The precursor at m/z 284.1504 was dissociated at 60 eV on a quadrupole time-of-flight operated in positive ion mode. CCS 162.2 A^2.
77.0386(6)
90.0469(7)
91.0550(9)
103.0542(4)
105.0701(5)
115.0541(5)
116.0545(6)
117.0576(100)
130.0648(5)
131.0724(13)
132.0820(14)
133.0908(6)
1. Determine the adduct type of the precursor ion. [M+H]+
2. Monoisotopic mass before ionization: 283.1433
3. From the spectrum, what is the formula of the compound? C15H17N5O
4. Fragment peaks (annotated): 132.0820 C9H10N+, 131.0724 C9H9N+, 130.0648 C9H8N+, 117.0576 C8H7N+, 105.0701 C8H9+, 91.0550 C7H7+, 90.0469 C7H6+, 77.0386 C6H5+
5. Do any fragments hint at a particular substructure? 91.0550 = benzyl/tropylium, 77.0386 = phenyl
6. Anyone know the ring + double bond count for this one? 10
7. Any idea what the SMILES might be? c1c(CNc2ccc(C(=O)NC)nn2)ccc2c1CNC2
